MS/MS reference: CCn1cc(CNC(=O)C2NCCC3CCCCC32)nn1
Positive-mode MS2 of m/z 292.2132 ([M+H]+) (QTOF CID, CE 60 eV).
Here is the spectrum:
BIG PEAKS (>30%) at m/z 67.055 [C5H7+]	109.102 [C8H13+]	138.128 [C9H16N+].
MID-SIZE PEAKS (5-30%) at m/z 79.055 [C6H7+]	81.070 [C6H9+]	107.086 [C8H11+].
SMALL PEAKS (<5%) at m/z 65.039 [C5H5+]	77.039 [C6H5+]	91.054 [C7H7+]	93.070 [C7H9+]	95.086 [C7H11+].
CCS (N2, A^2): 170.9
